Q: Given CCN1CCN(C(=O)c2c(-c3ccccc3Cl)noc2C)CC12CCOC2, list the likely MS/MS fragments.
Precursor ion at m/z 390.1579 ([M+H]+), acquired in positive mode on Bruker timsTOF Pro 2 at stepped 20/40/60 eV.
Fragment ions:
83.0504:10 150.0113:21 178.0064:79 249.0803:9 291.0907:19 315.0909:10 345.1014:13 390.1587:100
